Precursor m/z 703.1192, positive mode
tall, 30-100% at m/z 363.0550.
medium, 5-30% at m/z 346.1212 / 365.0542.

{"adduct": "[2M+Na]+", "formula": "C15H17ClN2O3S", "instrument": "Bruker timsTOF Pro 2", "collision_energy": "40 eV", "ccs": "265.4"}
